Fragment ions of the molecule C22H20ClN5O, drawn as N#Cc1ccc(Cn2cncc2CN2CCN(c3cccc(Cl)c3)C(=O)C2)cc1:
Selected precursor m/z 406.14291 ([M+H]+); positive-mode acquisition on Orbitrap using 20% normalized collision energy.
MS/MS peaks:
- ++ (5 to 30%): 82.05223,195.06828,196.08696,223.06326,289.08563,326.10586
- +++ (over 30%): 81.04440,406.14352
